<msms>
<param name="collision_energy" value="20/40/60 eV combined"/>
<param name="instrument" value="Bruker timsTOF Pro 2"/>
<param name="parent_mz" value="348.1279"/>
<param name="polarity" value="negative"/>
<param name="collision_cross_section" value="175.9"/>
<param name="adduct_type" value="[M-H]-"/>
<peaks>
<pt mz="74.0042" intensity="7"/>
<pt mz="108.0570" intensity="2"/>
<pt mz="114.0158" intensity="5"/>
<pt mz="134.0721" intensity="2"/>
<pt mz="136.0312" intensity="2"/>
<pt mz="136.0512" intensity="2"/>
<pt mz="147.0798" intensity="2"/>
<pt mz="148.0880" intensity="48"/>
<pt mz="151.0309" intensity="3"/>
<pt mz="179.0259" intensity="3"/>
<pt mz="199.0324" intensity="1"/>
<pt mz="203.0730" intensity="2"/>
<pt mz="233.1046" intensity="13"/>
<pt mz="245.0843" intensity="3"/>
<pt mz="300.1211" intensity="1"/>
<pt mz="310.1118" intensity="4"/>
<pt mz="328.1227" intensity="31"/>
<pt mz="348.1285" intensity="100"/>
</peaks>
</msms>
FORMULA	C16H17F2N5O2
SMILES	C1CC1c1n[nH]c(C2CCC(CNC(=O)c3ncc(F)cc3F)O2)n1
NAME	N-{[(2R,5S)-5-(3-cyclopropyl-1H-1,2,4-triazol-5-yl)oxolan-2-yl]methyl}-3,5-difluoropyridine-2-carboxamide
